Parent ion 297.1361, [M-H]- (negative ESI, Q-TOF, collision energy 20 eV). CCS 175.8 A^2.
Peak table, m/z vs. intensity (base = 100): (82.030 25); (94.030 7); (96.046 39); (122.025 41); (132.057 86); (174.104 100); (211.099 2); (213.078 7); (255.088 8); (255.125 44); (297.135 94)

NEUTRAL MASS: 298.1430
PRECURSOR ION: C16H17N4O2-
FRAGMENTS: 255.125 C14H15N4O-; 174.104 C10H12N3-; 132.057 C7H6N3-
FORMULA: C16H18N4O2
RDBE: 10
GROUPS: amide, benzene ring, imidazole
SMILES: Cc1cc(CC(=O)Nc2nc3ccccc3n2C(C)C)no1
